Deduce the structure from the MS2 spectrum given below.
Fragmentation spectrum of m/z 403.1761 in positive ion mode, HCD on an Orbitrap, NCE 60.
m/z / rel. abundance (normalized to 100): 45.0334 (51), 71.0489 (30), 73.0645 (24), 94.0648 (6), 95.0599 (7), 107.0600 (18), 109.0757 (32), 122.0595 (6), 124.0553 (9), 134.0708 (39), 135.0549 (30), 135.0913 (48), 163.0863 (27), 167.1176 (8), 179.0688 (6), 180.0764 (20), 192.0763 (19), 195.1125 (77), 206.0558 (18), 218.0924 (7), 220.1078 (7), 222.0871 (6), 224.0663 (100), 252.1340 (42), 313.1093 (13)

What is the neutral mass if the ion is [M+H]+? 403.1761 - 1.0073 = 402.1688 Da.
Formula: C20H23FN4O4, -3.8 ppm, RDBE 11 (one of 61 candidates at 5 ppm).
Reading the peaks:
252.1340 C12H18N3O3+, loss of C8H6FNO
134.0708 C7H8N3+, loss of C13H16FNO4
73.0645 C4H9O+, loss of C16H15FN4O3
71.0489 C4H7O+, loss of C16H17FN4O3
45.0334 C2H5O+, loss of C18H19FN4O3
Parts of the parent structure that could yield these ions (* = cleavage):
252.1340 *c1cc2c(=O)n(C)c(=O)n(C)c2n1CCCOC
73.0645 *CCCOC
71.0489 *CCCOC
The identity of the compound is COCCCn1c(C(=O)Nc2ccc(C)c(F)c2)cc2c(=O)n(C)c(=O)n(C)c21, formula C20H23FN4O4.
